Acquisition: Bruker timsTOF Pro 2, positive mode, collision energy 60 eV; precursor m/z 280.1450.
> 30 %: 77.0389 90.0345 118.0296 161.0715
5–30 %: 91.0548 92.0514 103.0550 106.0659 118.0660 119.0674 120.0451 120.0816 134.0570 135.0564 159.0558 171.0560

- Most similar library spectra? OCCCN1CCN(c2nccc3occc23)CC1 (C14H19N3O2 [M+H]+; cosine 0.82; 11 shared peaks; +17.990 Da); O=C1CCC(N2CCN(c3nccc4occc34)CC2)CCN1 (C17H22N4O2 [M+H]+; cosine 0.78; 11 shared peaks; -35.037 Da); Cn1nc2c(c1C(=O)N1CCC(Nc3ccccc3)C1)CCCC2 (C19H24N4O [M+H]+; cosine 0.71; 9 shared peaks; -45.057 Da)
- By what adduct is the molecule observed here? [M+H]+
- Which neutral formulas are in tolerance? C17H17N3O (+2.0 ppm), C9H18F5N3O (+2.6 ppm), C12H17F4N3 (+6.7 ppm), C10H14FN9 (+7.5 ppm), C11H22ClN3O3 (+9.9 ppm); 15 CHNOPSFCl formulas within 10 ppm
- Determine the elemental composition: C17H17N3O
- Annotate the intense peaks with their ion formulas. 161.0715 C9H9N2O+, 118.0296 C7H4NO+, 106.0659 C7H8N+, 90.0345 C6H4N+, 77.0389 C6H5+
- Which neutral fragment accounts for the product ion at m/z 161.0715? C8H9N
- Diagnostic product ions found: 77.0389 = phenyl
- Predicted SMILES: c1ccc(N2CCN(c3nccc4occc34)CC2)cc1
- Compound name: 1-{furo[3,2-c]pyridin-4-yl}-4-phenylpiperazine
